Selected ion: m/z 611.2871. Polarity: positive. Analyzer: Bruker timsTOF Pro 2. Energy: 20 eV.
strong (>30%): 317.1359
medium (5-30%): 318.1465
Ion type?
[2M+Na]+
Composition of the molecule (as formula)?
C17H18N4O
Formula, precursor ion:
C34H36N8NaO2+
Label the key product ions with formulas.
317.1359 C17H18N4NaO+
